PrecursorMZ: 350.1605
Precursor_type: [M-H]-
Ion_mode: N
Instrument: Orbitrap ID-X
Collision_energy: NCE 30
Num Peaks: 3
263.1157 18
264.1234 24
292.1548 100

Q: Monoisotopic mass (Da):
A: 351.1682
Q: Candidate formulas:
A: C18H25NO6 (-1.2 ppm), C17H20F3N5 (+2.0 ppm), C11H25N7O4S (-3.1 ppm), C16H25ClF3N3 (-3.2 ppm), C11H22F5N5O2 (-4.5 ppm); 18 CHNOPSFCl formulas within 5 ppm
Q: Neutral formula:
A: C18H25NO6
Q: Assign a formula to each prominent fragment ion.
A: 292.1548 C16H22NO4-; 264.1234 C14H18NO4-; 263.1157 C14H17NO4-
Q: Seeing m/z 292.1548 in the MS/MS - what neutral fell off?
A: C2H2O2
Q: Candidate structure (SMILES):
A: CCOc1cc(C(=O)N(C)CC2CCCCO2)ccc1OCC(=O)O
